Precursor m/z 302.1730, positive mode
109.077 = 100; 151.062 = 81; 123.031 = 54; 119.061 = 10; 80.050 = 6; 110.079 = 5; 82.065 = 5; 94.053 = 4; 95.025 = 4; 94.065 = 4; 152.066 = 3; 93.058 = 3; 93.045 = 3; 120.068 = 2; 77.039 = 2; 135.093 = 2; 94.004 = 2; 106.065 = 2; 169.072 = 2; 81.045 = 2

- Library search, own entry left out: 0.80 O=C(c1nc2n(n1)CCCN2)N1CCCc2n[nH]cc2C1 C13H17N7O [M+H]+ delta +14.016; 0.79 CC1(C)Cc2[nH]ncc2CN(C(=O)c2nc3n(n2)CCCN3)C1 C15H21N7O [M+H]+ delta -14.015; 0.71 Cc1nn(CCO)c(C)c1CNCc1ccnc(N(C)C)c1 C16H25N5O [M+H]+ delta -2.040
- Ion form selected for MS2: [M+H]+
- What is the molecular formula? C14H19N7O
- What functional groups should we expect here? amide, pyrazole
- SMILES: Cn1ncc2c1CCCN(C(=O)c1nc3n(n1)CCCN3)C2
- MS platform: Bruker timsTOF Pro 2
- Energy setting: 60 eV
- CCS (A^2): 170.5
